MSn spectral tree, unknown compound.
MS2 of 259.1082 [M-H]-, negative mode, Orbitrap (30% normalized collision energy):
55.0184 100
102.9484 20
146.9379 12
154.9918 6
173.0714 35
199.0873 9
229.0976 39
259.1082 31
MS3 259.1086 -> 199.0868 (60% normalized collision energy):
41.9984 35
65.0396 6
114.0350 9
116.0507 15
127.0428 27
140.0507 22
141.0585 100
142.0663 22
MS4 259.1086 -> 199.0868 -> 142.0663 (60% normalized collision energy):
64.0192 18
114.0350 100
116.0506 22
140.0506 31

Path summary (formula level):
C14H15N2O3- -(C2H4O2)-> C12H11N2O- -(C2H3NO)-> C10H8N-
FORMULA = C14H16N2O3
SMILES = CN1Cc2c(NC(=O)C3(C)COC3)cccc2C1=O
